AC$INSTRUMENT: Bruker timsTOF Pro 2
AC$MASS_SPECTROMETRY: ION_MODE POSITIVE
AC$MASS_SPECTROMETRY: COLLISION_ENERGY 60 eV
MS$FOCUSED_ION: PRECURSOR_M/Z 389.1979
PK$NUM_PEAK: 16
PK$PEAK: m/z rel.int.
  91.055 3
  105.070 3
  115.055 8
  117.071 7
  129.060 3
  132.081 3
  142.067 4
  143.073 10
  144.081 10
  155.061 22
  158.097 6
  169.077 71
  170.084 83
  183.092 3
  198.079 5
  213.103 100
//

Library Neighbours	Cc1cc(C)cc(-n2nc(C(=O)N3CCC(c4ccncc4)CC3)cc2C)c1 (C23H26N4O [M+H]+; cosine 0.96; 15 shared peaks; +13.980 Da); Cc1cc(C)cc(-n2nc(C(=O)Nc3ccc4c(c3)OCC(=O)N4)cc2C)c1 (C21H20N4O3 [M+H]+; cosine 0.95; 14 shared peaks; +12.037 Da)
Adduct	[M+H]+
Neutral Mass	388.1899
Formula	C23H24N4O2
Fragments	213.103 C13H13N2O+; 170.084 C11H10N2+; 169.077 C11H9N2+; 155.061 C10H7N2+; 144.081 C10H10N+
Groups	amide; lactam; benzene ring; pyrazole
Smiles	c1(C)cc(C)cc(-n2nc(C(=O)Nc3ccc4c(c3)C(=O)N(C)CC4)cc2C)c1
